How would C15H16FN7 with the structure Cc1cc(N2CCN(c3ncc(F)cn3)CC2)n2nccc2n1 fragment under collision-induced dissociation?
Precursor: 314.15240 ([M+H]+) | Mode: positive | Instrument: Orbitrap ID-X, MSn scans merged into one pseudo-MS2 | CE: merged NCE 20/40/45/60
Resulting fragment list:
strong (>30%): 314.15204 166.07736
medium (5-30%): 115.03006 175.09777 124.03034 151.05380 96.04421
weak (<5%): 167.07267
